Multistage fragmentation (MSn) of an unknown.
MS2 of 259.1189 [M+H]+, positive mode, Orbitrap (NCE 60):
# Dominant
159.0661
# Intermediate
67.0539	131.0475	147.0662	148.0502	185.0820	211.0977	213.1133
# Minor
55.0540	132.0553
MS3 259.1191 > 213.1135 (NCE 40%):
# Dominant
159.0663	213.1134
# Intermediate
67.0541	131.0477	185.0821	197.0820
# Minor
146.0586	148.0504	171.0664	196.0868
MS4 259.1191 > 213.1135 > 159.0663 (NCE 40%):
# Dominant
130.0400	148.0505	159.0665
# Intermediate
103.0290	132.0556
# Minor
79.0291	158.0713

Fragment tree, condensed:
C13H15N4O2+ -(CH2O2)-> C12H13N4+ -(C4H6)-> C8H7N4+
formula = C13H14N4O2
smiles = O=C(O)C1CCN(c2ccc3nccnc3n2)CC1
